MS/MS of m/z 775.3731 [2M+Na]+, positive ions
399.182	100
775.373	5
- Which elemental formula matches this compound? C19H25FN4O3
- Which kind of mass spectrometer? Bruker timsTOF Pro 2
- Energy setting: 20/40/60 eV combined
- Collision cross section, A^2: 273.8
